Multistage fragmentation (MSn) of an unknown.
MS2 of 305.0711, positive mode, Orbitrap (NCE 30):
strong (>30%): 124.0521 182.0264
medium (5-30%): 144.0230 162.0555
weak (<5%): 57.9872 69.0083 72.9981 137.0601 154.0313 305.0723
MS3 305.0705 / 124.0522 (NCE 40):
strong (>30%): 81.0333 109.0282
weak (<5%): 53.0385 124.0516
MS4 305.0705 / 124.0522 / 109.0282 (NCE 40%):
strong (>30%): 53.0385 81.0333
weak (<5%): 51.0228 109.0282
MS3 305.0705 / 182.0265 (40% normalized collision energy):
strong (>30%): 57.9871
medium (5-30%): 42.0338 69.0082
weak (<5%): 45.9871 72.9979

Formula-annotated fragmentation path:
C13H13N4O3S+, minus C6H5N4OS gives C7H8O2+, minus CH3 gives C6H5O2+
1. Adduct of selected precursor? [M+H]+
2. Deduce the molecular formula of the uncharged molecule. C13H12N4O3S
3. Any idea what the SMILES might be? COc1ccc(OCc2nn3c(=O)c(C)nnc3s2)cc1
4. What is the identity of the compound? 7-[(4-methoxyphenoxy)methyl]-3-methyl-4H-[1,3,4]thiadiazolo[2,3-c][1,2,4]triazin-4-one
